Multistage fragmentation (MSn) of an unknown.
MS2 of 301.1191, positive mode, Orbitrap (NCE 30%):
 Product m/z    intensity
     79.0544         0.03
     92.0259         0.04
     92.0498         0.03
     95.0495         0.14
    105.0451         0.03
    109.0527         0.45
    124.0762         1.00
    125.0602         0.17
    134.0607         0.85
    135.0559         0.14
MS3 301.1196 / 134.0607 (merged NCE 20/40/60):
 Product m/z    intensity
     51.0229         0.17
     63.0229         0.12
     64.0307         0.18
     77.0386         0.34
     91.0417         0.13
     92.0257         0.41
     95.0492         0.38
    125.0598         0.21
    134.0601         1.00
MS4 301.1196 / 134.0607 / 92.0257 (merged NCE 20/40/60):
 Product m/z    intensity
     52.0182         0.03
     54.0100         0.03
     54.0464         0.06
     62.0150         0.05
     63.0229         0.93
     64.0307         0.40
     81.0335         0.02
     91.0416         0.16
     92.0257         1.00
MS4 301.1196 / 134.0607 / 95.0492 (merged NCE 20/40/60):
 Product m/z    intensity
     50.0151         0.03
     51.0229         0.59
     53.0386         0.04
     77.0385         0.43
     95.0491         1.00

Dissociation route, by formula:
C16H17N2O4+, minus C8H9NO3 gives C8H8NO+, minus C2H4N gives C6H4O+
C16H17N2O4+, minus C8H9NO3 gives C8H8NO+, minus C2HN gives C6H7O+
Question: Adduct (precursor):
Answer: [M+H]+
Question: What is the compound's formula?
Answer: C16H16N2O4
Question: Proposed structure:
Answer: COc1ccc(C=NOC(=O)Nc2ccccc2OC)cc1
